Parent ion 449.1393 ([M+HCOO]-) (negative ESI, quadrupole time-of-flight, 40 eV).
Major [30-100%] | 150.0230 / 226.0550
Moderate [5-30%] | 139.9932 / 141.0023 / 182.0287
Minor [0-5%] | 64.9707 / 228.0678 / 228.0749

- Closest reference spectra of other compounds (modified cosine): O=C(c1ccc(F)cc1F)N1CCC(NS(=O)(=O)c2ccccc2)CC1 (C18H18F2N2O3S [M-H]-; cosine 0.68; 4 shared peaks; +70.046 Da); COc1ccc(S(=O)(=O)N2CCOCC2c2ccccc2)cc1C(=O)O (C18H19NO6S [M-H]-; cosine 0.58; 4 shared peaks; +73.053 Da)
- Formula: C20H24N2O5S
- Assign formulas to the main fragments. 226.0550 C10H12NO3S-, 182.0287 C8H8NO2S-, 150.0230 C4H8NO3S-, 141.0023 C6H5O2S-, 139.9932 C6H4O2S-
- Proposed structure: COc1ccc(S(=O)(=O)N2CCOCC2)cc1C(=O)Nc1cc(C)cc(C)c1
- Annotated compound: N-(3,5-dimethylphenyl)-2-methoxy-5-(morpholine-4-sulfonyl)benzamide
